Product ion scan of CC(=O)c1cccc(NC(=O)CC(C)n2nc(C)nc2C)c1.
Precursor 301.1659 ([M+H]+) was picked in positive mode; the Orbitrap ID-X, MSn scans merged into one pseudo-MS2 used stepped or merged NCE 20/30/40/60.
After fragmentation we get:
301.166 29 C16H21N4O2+
204.102 9 C12H14NO2+
166.097 11 C8H12N3O+
162.091 10 C10H12NO+
162.055 17 C9H8NO2+
137.059 3
134.060 7 C8H8NO+
119.049 5 C8H7O+
98.071 100 C4H8N3+
94.065 3 C6H8N+
91.054 10 C7H7+
69.033 11 C4H5O+
57.045 19
43.018 23 C2H3O+
42.034 21 C2H4N+
